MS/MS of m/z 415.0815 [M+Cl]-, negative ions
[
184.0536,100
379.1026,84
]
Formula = C17H18F2N4O2S
Smiles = c1(F)cccc(F)c1C1CC1NC(=O)Nc1nnc(C2CCOCC2)s1
Instrument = Orbitrap ID-X
Collision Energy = NCE 20
